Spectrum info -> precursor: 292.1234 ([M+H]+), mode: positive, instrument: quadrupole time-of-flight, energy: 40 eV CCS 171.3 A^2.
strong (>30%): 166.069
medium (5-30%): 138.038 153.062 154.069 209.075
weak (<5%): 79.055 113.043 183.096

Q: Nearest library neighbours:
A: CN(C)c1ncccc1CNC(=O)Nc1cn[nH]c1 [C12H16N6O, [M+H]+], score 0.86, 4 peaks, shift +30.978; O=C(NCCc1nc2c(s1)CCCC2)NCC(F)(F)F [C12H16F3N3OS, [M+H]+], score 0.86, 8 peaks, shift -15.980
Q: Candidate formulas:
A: C13H23ClNO2P (+2.2 ppm), C13H17N5OS (+2.6 ppm), C7H19F2N5O3S (-5.3 ppm); 26 CHNOPSFCl formulas within 10 ppm
Q: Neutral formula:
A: C13H17N5OS
Q: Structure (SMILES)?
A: c1(CCNC(=O)Nc2cn[nH]c2)nc2c(s1)CCCC2
